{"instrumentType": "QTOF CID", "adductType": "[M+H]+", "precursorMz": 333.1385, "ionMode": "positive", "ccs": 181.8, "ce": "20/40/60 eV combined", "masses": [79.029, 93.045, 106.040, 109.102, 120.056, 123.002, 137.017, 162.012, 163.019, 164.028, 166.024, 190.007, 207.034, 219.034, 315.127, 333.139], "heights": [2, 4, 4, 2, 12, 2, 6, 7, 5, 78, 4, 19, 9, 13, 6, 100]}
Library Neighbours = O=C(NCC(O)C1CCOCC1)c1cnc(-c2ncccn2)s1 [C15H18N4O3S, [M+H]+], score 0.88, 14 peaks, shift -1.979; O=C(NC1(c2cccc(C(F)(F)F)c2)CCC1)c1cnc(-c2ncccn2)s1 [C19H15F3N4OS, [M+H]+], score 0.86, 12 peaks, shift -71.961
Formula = C16H20N4O2S
Precursor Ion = C16H21N4O2S+
Fragments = 219.034 C9H7N4OS+; 190.007 C8H4N3OS+; 164.028 C7H6N3S+
Smiles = CC1(CNC(=O)c2cnc(-c3ncccn3)s2)CCCCC1O
